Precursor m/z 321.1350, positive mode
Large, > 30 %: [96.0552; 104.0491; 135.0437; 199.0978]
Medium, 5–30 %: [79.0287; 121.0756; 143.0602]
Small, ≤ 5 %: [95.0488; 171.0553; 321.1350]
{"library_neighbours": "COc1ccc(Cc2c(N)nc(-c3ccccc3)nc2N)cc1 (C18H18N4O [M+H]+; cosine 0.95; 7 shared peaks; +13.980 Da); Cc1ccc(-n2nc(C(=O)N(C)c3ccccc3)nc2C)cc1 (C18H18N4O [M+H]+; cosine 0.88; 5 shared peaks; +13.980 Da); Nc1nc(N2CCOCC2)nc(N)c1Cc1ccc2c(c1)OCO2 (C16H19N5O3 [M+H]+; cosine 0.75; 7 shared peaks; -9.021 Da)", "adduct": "[M+H]+", "formula": "C18H16N4O2", "fragments": "199.0978 C11H11N4+; 135.0437 C8H7O2+", "smiles": "Nc1nc(-c2ccccc2)nc(N)c1Cc1ccc2c(c1)OCO2", "instrument": "Orbitrap ID-X", "collision_energy": "NCE 60%"}
